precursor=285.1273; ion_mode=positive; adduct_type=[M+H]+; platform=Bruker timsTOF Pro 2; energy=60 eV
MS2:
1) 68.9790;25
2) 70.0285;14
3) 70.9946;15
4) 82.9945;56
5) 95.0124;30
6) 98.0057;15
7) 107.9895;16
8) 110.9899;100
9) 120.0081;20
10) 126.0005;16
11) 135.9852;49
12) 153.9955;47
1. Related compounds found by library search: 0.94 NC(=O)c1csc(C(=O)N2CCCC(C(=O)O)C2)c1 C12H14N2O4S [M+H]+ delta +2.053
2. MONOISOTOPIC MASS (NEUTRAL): 284.1195
3. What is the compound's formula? C13H20N2O3S
4. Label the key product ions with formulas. 135.9852 C6H2NOS+; 110.9899 C5H3OS+; 82.9945 C4H3S+
5. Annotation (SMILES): CCCCC(COC)NC(=O)c1cc(C(N)=O)cs1
